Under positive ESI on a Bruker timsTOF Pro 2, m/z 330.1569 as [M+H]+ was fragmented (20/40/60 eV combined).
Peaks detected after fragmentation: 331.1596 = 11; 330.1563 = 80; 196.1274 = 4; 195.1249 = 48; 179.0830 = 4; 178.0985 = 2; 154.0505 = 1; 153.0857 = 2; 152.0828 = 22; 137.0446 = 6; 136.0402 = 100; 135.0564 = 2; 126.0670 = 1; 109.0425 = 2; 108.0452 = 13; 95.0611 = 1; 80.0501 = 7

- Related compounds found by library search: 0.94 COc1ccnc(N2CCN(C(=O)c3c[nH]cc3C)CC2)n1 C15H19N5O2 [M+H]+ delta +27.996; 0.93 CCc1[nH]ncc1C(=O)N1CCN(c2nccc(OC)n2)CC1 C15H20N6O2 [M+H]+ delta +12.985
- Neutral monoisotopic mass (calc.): 329.1488
- Candidate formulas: C16H19N5O3 (+2.5 ppm), C16H22ClF2N3 (+7.9 ppm), C21H19N3O (-9.7 ppm); 41 CHNOPSFCl formulas within 10 ppm
- Write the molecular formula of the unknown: C16H19N5O3
- Suggested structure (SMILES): COc1ccnc(N2CCN(C(=O)c3ccc(C)[nH]c3=O)CC2)n1
